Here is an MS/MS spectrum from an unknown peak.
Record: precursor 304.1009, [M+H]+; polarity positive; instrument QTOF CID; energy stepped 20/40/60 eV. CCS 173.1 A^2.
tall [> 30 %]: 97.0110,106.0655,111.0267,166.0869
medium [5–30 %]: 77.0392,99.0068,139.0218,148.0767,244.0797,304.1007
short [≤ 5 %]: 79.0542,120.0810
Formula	C16H17NO3S
Groups	carboxylic acid, amide, benzene ring, thiophene
Smiles	c1(CCC(=O)O)ccc(NC(=O)CCc2ccsc2)cc1
Name	3-{4-[3-(thiophen-3-yl)propanamido]phenyl}propanoic acid
